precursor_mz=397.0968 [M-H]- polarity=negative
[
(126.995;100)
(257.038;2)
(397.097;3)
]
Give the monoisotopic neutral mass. 398.1033. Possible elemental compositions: C21H19ClN2O4 (+1.9 ppm), C11H17ClF6N6O (-4.0 ppm), C11H25ClFN2O8P (+4.9 ppm), C17H23N2O5PS (-6.2 ppm), C10H20ClF4N6O2P (+7.7 ppm); 200 CHNOPSFCl formulas within 10 ppm. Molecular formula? C21H19ClN2O4. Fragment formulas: 126.995 C6H4ClO-. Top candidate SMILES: CN1CCC(NC(=O)c2oc3ccccc3c2COc2ccccc2Cl)C1=O. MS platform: Bruker timsTOF Pro 2. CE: 20 eV. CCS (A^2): 195.0.
